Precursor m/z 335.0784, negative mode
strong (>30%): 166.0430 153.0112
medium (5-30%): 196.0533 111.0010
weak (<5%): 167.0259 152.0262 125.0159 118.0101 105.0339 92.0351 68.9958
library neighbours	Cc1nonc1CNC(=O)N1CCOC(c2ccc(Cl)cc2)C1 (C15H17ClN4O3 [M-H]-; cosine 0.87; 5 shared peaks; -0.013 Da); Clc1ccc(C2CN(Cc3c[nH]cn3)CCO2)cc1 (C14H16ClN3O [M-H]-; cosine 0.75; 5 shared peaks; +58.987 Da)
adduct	[M-H]-
candidate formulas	C17H20O3S2 (+0.9 ppm), C14H16ClF3N2O2 (+1.3 ppm), C8H19Cl2FN6O3 (-6.8 ppm); 94 CHNOPSFCl formulas within 10 ppm
formula	C14H16ClF3N2O2
fragments	196.0533 C10H11ClNO-; 166.0430 C9H9ClN-; 153.0112 C8H6ClO-
groups	urea, benzene ring, morpholine, trifluoromethyl, aryl chloride
smiles	CC(NC(=O)N1CCOC(c2ccc(Cl)cc2)C1)C(F)(F)F
instrument	Bruker timsTOF Pro 2
collision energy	40 eV
ccs	173.3
